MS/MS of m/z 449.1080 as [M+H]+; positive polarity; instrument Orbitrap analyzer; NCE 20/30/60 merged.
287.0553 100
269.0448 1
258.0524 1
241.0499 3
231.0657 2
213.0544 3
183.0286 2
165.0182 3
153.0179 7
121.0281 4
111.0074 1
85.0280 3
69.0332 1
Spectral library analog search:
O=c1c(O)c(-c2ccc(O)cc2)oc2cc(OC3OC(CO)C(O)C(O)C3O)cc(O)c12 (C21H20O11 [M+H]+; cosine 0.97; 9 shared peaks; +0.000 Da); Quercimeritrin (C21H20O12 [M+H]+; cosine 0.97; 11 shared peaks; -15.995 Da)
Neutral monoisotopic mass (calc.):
448.1006
From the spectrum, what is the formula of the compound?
C21H20O11
Structure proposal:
O=c1c(OC2OC(CO)C(O)C(O)C2O)c(-c2ccc(O)cc2)oc2cc(O)cc(O)c12
Producer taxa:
Camellia sinensis, Phaseolus vulgaris, Ginkgo biloba and 534 more
